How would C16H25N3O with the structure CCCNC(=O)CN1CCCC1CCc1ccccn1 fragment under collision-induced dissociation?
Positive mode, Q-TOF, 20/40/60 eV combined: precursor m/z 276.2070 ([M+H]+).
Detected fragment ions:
93.058 16% = C6H7N+ | 96.081 8% = C6H10N+ | 117.058 10% = C8H7N+ | 118.065 11% = C8H8N+ | 130.065 8% = C9H8N+ | 160.112 19% = C11H14N+ | 189.139 43% = C12H17N2+ | 276.208 100% = C16H26N3O+.
CCS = 167.3
